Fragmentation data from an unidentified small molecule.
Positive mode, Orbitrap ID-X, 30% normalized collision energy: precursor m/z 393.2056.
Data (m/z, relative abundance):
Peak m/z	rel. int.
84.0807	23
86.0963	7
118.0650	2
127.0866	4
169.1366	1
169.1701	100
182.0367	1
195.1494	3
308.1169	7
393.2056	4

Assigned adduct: [M+H]+. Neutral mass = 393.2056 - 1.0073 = 392.1983 Da.
Candidates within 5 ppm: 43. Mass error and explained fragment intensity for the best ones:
C20H29ClN4O2 +1.1 ppm, 100%
C16H30FN4O4P -1.4 ppm, 100%
C19H29N4O3P +1.5 ppm, 100%
Tie-break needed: C20H29ClN4O2 = C19H29N4O3P on fragment coverage. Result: C20H29ClN4O2 (+1.1 ppm, RDBE 8).
Main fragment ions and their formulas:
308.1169 C15H19ClN3O2+, loss of piperidine (C5H11N)
195.1494 C11H19N2O+, loss of C9H11ClN2O
169.1701 C10H21N2+, loss of C10H9ClN2O2
127.0866 C6H11N2O+, loss of C14H19ClN2O
86.0963 C5H12N+, loss of C15H18ClN3O2
84.0807 C5H10N+, loss of C15H20ClN3O2; tetrahydropyridinium (piperidine type)
Suggested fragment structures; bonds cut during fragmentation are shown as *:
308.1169 *CC1CCCN1C(=O)NCCNC(=O)c1ccccc1Cl
195.1494 *C(=O)N1CCCC1CN1CCCCC1
169.1701 *N1CCCC1CN1CCCCC1
86.0963 *N1CCCCC1
The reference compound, O=C(NCCNC(=O)N1CCCC1CN1CCCCC1)c1ccccc1Cl, has the formula C20H29ClN4O2.
